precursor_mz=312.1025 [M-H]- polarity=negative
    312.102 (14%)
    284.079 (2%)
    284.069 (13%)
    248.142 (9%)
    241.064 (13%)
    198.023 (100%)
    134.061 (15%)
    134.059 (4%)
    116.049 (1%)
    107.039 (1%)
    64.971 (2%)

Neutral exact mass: 313.1096
Formula: C13H19N3O4S
Which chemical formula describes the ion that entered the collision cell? C13H18N3O4S-
List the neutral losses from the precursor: C2H4 (ethylene) to 284.069
Connectivity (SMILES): CCN(CC(=O)NC)S(=O)(=O)c1ccc(C)c(C(N)=O)c1
Any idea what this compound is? 5-{ethyl[(methylcarbamoyl)methyl]sulfamoyl}-2-methylbenzamide
Instrument: Bruker timsTOF Pro 2
CE: 20/40/60 eV combined
Collision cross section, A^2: 165.8
